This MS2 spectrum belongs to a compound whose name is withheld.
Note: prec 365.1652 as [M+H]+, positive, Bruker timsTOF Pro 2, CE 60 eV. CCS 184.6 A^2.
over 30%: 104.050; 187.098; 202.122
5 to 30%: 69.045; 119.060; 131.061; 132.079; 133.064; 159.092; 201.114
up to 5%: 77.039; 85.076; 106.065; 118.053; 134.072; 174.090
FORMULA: C17H24N4O3S
NAME: 1-(oxan-2-yl)-N-{2-[3-(propan-2-yl)-1H-1,2,4-triazol-5-yl]phenyl}methanesulfonamide
SMILES: CC(C)c1n[nH]c(-c2ccccc2NS(=O)(=O)CC2CCCCO2)n1
